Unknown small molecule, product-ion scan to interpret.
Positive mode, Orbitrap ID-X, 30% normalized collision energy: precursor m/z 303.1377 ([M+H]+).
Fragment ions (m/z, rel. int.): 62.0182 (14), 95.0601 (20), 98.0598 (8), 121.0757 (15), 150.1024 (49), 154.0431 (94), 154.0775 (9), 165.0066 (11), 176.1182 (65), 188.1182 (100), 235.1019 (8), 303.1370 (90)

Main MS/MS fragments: 154.0431 C6H8N3S+; 150.1024 C8H12N3+; 121.0757 C7H9N2+; 95.0601 C5H7N2+
Assign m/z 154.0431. C6H8N3S+
Top-ranked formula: C14H18N6S
In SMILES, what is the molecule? Cc1ccnc(N2CCN(c3nnc(C4CC4)s3)CC2)n1
